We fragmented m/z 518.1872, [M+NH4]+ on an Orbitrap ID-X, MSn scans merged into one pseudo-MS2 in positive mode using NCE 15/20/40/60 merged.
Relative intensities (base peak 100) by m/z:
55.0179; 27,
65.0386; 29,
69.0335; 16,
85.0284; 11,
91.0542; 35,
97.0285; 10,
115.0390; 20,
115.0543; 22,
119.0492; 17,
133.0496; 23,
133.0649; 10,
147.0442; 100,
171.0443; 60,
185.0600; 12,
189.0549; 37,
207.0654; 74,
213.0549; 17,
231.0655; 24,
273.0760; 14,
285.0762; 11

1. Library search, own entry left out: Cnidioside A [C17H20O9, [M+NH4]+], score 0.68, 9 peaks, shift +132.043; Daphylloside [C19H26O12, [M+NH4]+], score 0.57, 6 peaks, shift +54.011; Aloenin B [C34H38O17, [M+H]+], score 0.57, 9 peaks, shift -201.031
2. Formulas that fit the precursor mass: C22H28O13 (+0.8 ppm), C25H18F2N8O2 (+2.6 ppm), C16H24N10O7S (-3.3 ppm); 218 CHNOPSFCl formulas within 5 ppm
3. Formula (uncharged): C22H28O13
4. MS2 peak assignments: 207.0654 C11H11O4+, 189.0549 C11H9O3+, 171.0443 C11H7O2+, 147.0442 C9H7O2+, 91.0542 C7H7+
5. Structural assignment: C1(O)C(Oc2cc3occc3cc2CCC(=O)O)OC(COC2OCC(O)(CO)C2O)C(O)C1O
